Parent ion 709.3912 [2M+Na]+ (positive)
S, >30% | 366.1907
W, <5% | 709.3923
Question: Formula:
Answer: C18H25N5O2
Question: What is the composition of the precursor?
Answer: C36H50N10NaO4+
Question: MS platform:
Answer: Bruker timsTOF Pro 2
Question: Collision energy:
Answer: 20 eV
Question: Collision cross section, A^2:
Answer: 260.9
